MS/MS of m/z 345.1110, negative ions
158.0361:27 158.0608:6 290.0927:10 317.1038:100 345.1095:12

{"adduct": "[M-H]-", "candidate_formulas": "C18H14N6O2 (+1.3 ppm), C16H19N4O3P (-3.5 ppm), C15H24ClN2O3P (-8.8 ppm); 88 CHNOPSFCl formulas within 10 ppm", "formula": "C18H14N6O2", "fragments": "158.0608 C10H8NO-", "groups": "amide; benzene ring; pyridine; furan", "smiles": "Cc1nc(-c2ccco2)ccc1C(=O)Nc1ccc(-n2cnnn2)cc1", "instrument": "Bruker timsTOF Pro 2", "collision_energy": "20 eV", "ccs": "188.2"}
